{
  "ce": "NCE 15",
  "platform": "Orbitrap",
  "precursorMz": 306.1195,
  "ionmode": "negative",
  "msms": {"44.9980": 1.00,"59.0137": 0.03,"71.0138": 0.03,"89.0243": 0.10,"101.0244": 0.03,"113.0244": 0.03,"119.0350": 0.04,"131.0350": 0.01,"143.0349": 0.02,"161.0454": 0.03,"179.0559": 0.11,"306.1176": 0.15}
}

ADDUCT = [M+HCOO]-
FORMULA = C11H19NO6
CLASS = Organic oxygen compounds > Organooxygen compounds > Carbohydrates and carbohydrate conjugates
SMILES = CC(C#N)C(C)OC1OC(CO)C(O)C(O)C1O
